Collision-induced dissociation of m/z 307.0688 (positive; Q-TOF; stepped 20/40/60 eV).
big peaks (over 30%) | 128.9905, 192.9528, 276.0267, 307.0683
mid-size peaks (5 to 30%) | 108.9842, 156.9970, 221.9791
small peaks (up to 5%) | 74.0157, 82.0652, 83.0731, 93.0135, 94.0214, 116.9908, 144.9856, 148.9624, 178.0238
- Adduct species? [M+H]+
- Elemental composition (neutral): C12H16ClFN2O2S
- Structure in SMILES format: c1(Cl)cccc(S(=O)(=O)N2CCCC(NC)C2)c1F
